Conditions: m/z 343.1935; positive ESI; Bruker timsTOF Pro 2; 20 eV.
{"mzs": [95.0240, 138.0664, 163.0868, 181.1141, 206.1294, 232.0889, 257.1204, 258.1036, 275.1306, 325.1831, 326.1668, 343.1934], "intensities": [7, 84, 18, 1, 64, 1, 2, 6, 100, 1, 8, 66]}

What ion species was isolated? [M+H]+. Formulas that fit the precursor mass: C19H23FN4O (+1.9 ppm), C12H31N4O3PS (+2.3 ppm), C18H28ClFN2O (-3.5 ppm), C22H22N4 (+5.2 ppm), C18H27FO5 (+5.8 ppm); 42 CHNOPSFCl formulas within 10 ppm. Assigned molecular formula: C19H23FN4O. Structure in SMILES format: O=C(c1ccnn1C1CCCC1)N1CCNCC1c1cccc(F)c1.
